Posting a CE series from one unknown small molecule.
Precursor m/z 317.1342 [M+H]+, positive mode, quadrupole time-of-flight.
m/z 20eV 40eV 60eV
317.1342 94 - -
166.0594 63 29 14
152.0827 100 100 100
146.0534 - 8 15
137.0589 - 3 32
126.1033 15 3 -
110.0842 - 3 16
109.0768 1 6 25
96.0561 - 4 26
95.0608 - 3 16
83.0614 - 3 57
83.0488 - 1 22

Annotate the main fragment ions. 166.0594 C5H7F3N3+; 152.0827 C7H10N3O+; 126.1033 C6H12N3+; 96.0561 C4H6N3+; 95.0608 C5H7N2+; 83.0614 C4H7N2+. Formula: C12H15F3N6O. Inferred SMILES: Cc1nn(C)c(C)c1NC(=O)Nc1ccn(CC(F)(F)F)n1. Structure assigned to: 1-[1-(2,2,2-trifluoroethyl)-1H-pyrazol-3-yl]-3-(1,3,5-trimethyl-1H-pyrazol-4-yl)urea.
